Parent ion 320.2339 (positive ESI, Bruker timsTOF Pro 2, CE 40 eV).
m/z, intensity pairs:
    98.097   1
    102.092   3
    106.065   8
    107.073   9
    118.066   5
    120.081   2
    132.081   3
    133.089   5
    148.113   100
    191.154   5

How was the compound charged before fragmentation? [M+H]+. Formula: C18H29N3O2. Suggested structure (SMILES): Cc1cccnc1C(NC(C)C(=O)NCC1CCCO1)C(C)C.
